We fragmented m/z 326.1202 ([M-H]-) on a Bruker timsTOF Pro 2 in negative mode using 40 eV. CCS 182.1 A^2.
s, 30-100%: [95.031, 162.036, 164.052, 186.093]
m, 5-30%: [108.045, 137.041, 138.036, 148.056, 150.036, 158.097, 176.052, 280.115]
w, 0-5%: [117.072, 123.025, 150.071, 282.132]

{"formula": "C19H18FNO3", "smiles": "c1cc(F)ccc1C(=O)N1CCC(c2ccccc2C(=O)O)CC1"}
